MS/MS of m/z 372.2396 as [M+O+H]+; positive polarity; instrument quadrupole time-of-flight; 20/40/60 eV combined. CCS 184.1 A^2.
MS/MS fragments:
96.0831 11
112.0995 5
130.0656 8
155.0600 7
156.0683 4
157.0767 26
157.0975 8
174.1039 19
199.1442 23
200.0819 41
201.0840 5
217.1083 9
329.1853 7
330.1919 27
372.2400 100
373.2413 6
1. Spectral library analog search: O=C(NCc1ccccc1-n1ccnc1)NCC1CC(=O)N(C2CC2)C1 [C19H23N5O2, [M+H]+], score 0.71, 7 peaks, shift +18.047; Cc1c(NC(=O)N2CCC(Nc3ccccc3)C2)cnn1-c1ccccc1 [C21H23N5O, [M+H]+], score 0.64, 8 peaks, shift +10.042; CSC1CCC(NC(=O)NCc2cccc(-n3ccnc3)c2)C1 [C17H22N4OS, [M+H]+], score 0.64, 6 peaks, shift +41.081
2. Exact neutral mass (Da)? 355.2372
3. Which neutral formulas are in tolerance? C20H29N5O (+0.6 ppm), C16H34FNO6 (+1.1 ppm), C12H33N7O3S (+2.4 ppm), C15H29F4N5 (+4.2 ppm), C14H34ClN5O3 (+6.7 ppm); 19 CHNOPSFCl formulas within 10 ppm
4. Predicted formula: C20H29N5O
5. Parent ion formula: C20H30N5O2+
6. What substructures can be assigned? tertiary amine, urea, benzene ring, piperidine, imidazole
7. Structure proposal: CC(C)N1CCCC(CNC(=O)NCc2ccccc2-n2ccnc2)C1
8. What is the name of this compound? 1-{[2-(1H-imidazol-1-yl)phenyl]methyl}-3-{[1-(propan-2-yl)piperidin-3-yl]methyl}urea
